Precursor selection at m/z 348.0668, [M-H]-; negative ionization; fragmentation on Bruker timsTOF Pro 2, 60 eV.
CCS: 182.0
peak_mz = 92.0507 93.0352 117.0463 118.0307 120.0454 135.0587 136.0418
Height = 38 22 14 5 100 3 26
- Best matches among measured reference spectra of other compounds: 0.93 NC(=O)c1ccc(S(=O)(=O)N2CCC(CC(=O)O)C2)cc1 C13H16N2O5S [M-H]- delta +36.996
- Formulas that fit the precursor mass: C15H15N3O5S (+2.4 ppm), C14H17ClFNO6 (+3.5 ppm), C10H21FNO7PS (-5.6 ppm), C8H15F4N7S2 (-7.4 ppm); 100 CHNOPSFCl formulas within 10 ppm
- Proposed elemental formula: C15H15N3O5S
- Precursor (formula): C15H14N3O5S-
- Elucidated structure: NC(=O)c1ccc(S(=O)(=O)NC(Cc2ccncc2)C(=O)O)cc1
